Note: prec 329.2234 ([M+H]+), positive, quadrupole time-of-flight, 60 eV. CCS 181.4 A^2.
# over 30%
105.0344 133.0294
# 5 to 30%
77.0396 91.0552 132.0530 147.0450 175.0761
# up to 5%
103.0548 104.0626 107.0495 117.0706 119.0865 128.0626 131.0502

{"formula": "C20H28N2O2", "smiles": "CCC(CC)CN(CCC#N)C(=O)c1cccc2c1OC(C)(C)C2"}
